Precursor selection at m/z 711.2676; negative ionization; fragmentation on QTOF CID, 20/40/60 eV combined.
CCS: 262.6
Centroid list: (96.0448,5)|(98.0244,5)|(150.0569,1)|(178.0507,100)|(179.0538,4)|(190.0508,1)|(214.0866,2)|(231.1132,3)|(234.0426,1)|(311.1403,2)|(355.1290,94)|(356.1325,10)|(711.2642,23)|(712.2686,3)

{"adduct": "[2M-H]-", "neutral_mass": "356.1372", "fragments": "355.1290 C19H19N2O5-, 178.0507 C9H8NO3-, 98.0244 C4H4NO2-, 96.0448 C5H6NO-", "formula": "C19H20N2O5", "rdbe": "11", "name": "5-({[1-(2-ethylphenyl)-5-oxopyrrolidin-3-yl]formamido}methyl)furan-2-carboxylic acid", "smiles": "C(=O)(O)c1ccc(CNC(=O)C2CC(=O)N(c3ccccc3CC)C2)o1"}
